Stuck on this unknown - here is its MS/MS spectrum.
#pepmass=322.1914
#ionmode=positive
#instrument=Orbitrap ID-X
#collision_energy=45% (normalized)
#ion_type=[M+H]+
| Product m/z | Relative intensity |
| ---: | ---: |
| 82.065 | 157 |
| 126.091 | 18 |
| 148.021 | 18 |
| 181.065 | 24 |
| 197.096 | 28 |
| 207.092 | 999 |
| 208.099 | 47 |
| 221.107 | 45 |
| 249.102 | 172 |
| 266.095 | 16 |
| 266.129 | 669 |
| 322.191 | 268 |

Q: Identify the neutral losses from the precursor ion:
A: C4H8 (butene) to 266.129
Q: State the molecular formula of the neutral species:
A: C20H23N3O
Q: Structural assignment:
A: c1(CCC(=O)NC(C)(C)C)ccc2nc(-c3ccccc3)[nH]c2c1
